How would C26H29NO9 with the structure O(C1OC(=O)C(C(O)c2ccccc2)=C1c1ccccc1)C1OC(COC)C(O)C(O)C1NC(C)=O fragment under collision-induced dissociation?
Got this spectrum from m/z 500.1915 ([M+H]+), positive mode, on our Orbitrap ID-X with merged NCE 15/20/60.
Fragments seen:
    56.0495 [3] C3H6N+
    80.0494 [4] C5H6N+
    81.0334 [4] C5H5O+
    84.0444 [10] C4H6NO+
    98.0601 [12] C5H8NO+
    108.0444 [11] C6H6NO+
    109.0285 [8] C6H5O2+
    112.0757 [4] C6H10NO+
    115.0543 [5] C9H7+
    126.0550 [14] C6H8NO2+
    140.0708 [10] C7H10NO2+
    141.0549 [5] C7H9O3+
    158.0814 [13] C7H12NO3+
    182.0817 [13] C9H12NO3+
    191.0859 [17] C15H11+
    200.0921 [76] C9H14NO4+
    218.1028 [100] C9H16NO5+
    221.0967 [3] C16H13O+
    249.0915 [12] C17H13O2+
    265.0863 [3] C17H13O3+
